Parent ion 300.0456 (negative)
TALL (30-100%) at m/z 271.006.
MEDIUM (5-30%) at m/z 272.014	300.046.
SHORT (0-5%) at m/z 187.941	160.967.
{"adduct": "[M-H]-", "formula": "C13H16ClNO3S", "precursor_ion": "C13H15ClNO3S-", "fragments": "272.014 C11H11ClNO3S-, 271.006 C11H10ClNO3S-", "rdbe": "6", "smiles": "CCOc1cc(C(=S)N2CCOCC2)cc(Cl)c1O", "instrument": "Orbitrap ID-X", "collision_energy": "NCE 30"}
